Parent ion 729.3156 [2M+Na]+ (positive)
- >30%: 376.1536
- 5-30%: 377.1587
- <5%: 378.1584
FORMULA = C18H24FNO5
INSTRUMENT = Bruker timsTOF Pro 2
COLLISION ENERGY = 20 eV
CCS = 250.7
